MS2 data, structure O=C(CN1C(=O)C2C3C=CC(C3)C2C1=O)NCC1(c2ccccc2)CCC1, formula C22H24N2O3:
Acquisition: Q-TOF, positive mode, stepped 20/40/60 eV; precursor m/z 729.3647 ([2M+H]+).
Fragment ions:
mass_to_charge: [91.055,145.102,155.046,162.129,299.139,321.124,365.186]
intensity: [8,12,7,3,58,4,100]
label: ["C7H7+","C11H13+","C6H7N2O3+","C11H16N+","C17H19N2O3+","C19H17N2O3+","C22H25N2O3+"]
